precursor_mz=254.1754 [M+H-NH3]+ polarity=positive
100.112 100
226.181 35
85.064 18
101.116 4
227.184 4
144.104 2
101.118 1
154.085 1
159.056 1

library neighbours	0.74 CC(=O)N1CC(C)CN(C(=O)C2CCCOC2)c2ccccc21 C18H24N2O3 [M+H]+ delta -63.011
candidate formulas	C14H26N2O3 (+1.2 ppm), C7H23FN8O2 (+6.9 ppm), C12H23FN6 (-8.0 ppm), C14H26F4 (-8.8 ppm)
formula	C14H26N2O3
neutral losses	CO (carbon monoxide) to 226.181
groups	amide
name	2-ethyl-3-methyl-2-[2-(oxan-2-yl)acetamido]butanamide
smiles	CC(C)C(CC)(NC(=O)CC1CCCCO1)C(N)=O
instrument	Bruker timsTOF Pro 2
collision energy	20 eV
ccs	160.6
